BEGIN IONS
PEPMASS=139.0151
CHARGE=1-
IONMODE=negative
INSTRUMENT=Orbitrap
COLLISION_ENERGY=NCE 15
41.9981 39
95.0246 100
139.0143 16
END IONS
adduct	[M-H]-
candidate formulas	C5H4N2O3 (+1.3 ppm), C3H6F2N2S (+2.9 ppm)
formula	C5H4N2O3
fragments	95.0246 C4H3N2O-, 41.9981 CNO-
diagnostic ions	41.9981 = cyanate
rdbe	5
groups	carboxylic acid
smiles	O=C(O)c1cn[nH]c(=O)c1
